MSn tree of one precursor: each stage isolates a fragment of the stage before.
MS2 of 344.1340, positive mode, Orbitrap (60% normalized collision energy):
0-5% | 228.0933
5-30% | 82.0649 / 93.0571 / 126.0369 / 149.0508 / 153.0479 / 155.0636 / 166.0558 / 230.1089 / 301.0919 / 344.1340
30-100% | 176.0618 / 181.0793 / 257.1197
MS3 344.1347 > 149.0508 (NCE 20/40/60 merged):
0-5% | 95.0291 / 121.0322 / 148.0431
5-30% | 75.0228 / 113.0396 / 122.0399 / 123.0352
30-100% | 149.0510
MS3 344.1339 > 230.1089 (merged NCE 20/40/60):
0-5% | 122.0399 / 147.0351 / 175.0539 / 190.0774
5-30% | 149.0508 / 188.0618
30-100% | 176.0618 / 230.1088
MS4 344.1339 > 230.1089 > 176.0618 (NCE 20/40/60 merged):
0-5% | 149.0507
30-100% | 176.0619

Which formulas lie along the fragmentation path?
C17H19FN5S+ -(C9H13N3S)-> C8H6FN2+
C17H19FN5S+ -(C4H6N2S)-> C13H13FN3+ -(C4H6)-> C9H7FN3+
ADDUCT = [M+H]+
FORMULA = C17H18FN5S
SMILES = CCc1nnc(C2CCN(c3ncnc4ccc(F)cc34)CC2)s1
